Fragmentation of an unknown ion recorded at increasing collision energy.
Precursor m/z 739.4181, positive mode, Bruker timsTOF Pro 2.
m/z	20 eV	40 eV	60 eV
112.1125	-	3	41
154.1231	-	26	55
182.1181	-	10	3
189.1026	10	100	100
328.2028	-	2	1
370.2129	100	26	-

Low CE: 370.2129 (C21H28N3O3+) most intense. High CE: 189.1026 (C11H13N2O+) most intense.
Note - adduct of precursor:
[2M+H]+
Candidate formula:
C21H27N3O3
Any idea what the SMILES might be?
CC(=O)NC1(C(=O)Nc2cccc(-c3nc(C)c(C)o3)c2)CCC(C)CC1
